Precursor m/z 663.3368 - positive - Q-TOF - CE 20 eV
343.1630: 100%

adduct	[2M+Na]+
formula	C17H24N2O4
fragments	343.1630 C17H24N2NaO4+
rdbe	7
